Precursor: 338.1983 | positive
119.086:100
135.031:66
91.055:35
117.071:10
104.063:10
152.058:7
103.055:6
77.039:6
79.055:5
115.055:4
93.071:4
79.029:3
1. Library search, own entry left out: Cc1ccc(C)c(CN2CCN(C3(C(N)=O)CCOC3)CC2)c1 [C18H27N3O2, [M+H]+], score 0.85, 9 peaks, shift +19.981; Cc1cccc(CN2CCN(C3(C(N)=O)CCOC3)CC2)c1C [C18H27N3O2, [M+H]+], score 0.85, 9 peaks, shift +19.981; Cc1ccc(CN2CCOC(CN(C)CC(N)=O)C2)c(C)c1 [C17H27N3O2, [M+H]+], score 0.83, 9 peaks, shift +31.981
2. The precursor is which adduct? [M+H]+
3. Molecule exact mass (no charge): 337.1903
4. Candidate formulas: C16H32FNOS2 (+0.3 ppm), C19H23N5O (+2.3 ppm), C15H28FNO6 (+2.8 ppm), C19H31NS2 (+3.7 ppm), C14H29FN3O3P (-6.0 ppm); 22 CHNOPSFCl formulas within 10 ppm
5. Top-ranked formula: C19H23N5O
6. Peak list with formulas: 135.031 C5H3N4O+; 119.086 C9H11+; 91.055 C7H7+
7. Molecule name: 6-({[1-(2,4-dimethylphenyl)cyclopentyl]methyl}amino)-1H,4H,7H-pyrazolo[3,4-d]pyrimidin-4-one
8. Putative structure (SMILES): Cc1ccc(C2(CNc3nc4[nH]ncc4c(=O)[nH]3)CCCC2)c(C)c1
9. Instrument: Bruker timsTOF Pro 2
10. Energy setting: 60 eV
11. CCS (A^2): 180.1
